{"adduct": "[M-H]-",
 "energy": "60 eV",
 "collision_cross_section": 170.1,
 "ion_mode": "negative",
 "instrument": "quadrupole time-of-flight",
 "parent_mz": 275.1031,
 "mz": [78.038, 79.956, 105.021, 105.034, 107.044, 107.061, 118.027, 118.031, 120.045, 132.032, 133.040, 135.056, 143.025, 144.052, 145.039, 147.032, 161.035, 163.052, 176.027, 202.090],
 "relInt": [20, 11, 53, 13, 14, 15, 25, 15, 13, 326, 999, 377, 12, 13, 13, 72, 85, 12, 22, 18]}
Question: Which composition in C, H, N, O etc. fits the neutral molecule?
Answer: C14H16N2O4
Question: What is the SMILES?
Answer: O=C1COc2c(cccc2NC(=O)C2CCCCO2)N1
Question: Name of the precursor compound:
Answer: N-(3-oxo-3,4-dihydro-2H-1,4-benzoxazin-8-yl)oxane-2-carboxamide
